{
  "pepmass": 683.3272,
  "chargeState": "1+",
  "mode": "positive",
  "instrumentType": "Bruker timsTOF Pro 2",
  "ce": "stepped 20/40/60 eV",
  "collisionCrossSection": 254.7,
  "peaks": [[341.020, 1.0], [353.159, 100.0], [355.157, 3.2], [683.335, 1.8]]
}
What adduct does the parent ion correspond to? [2M+Na]+
Top-ranked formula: C17H22N4O3
Exercise: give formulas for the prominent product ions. 353.159 C17H22N4NaO3+
